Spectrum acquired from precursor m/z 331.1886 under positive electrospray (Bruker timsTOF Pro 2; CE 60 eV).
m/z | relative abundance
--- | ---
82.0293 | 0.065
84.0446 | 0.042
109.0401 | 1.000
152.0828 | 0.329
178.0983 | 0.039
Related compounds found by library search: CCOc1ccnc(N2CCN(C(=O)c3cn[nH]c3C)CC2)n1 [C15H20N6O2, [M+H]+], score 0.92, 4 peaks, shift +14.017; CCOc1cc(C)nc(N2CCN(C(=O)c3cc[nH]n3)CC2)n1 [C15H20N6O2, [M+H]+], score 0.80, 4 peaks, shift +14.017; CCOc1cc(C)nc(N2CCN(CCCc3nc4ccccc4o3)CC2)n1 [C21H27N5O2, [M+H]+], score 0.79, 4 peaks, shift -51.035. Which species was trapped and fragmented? [M+H]+. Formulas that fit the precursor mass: C21H27FS (-1.3 ppm), C16H22N6O2 (+2.7 ppm), C8H27ClN10S (-4.9 ppm), C15H26N2O6 (+6.8 ppm), C13H28F2N2O3S (+7.4 ppm); 37 CHNOPSFCl formulas within 10 ppm. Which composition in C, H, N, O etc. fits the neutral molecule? C16H22N6O2. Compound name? 4-ethoxy-6-methyl-2-[4-(5-methyl-1H-pyrazole-4-carbonyl)piperazin-1-yl]pyrimidine. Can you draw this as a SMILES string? c1(N2CCN(C(=O)c3cn[nH]c3C)CC2)nc(C)cc(OCC)n1.
